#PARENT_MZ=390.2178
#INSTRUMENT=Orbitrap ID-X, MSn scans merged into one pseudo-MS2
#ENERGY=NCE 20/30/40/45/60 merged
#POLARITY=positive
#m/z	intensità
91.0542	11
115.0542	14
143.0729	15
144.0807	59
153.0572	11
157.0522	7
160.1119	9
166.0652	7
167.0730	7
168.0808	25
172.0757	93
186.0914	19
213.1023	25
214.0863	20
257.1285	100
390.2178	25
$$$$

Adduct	[M+H]+
Formula	C24H27N3O2
Smiles	Cc1ccc2cc(CCC(=O)NCCN3CCc4ccccc4C3)c(=O)[nH]c2c1
Name	3-(2-HYDROXY-7-METHYLQUINOLIN-3-YL)-N-[2-(1,2,3,4-TETRAHYDROISOQUINOLIN-2-YL)ETHYL]PROPANAMIDE
